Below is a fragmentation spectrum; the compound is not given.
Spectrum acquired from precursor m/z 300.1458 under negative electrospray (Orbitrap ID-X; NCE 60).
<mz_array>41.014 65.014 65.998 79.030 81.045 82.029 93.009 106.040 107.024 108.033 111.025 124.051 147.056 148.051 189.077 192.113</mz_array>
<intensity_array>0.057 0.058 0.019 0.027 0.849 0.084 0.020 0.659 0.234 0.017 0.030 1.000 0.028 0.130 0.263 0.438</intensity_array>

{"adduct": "[M-H]-", "formula": "C15H19N5O2", "smiles": "[nH]1c(C)cc(=O)nc1-n1ncc(C(=O)NC2CCCC2)c1C"}
